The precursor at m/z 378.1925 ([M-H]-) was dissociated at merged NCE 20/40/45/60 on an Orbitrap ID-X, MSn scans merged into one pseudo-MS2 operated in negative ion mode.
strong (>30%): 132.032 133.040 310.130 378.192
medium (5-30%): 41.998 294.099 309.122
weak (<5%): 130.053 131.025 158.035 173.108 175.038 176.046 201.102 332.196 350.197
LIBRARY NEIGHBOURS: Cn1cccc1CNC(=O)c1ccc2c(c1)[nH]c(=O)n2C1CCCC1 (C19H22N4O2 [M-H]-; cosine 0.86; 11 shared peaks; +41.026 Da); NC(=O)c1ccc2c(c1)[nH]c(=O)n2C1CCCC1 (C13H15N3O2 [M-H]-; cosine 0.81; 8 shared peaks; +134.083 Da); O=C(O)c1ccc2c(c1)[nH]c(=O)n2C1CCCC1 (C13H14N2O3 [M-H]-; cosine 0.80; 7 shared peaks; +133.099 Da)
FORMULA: C21H25N5O2
PRECURSOR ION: C21H24N5O2-
FRAGMENTS: 310.130 C16H16N5O2-, 294.099 C15H12N5O2-, 133.040 C7H5N2O-
DIAGNOSTIC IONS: 41.998 = cyanate
SMILES: CN(C)c1cc(CNC(=O)c2ccc3c(c2)[nH]c(=O)n3C2CCCC2)ccn1
NAME: 1-cyclopentyl-N-{[2-(dimethylamino)pyridin-4-yl]methyl}-2-oxo-2,3-dihydro-1H-1,3-benzodiazole-5-carboxamide
